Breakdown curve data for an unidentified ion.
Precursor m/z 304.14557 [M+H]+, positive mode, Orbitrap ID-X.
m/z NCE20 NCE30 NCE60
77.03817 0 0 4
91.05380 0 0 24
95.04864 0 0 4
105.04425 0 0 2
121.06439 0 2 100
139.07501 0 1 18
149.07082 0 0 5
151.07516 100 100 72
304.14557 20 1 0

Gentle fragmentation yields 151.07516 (C9H11O2+) as the main ion, while stronger fragmentation makes 121.06439 (C8H9O+) the main ion.
1. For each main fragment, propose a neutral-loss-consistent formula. 151.07516 C9H11O2+; 139.07501 C8H11O2+; 121.06439 C8H9O+; 91.05380 C7H7+
2. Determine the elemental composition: C16H18FN3O2
3. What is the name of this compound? 6-Cyclopropyl-N-[(2,4-dimethoxyphenyl)methyl]-5-fluoropyrimidin-4-amine
4. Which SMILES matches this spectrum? COc1ccc(CNc2ncnc(C3CC3)c2F)c(OC)c1
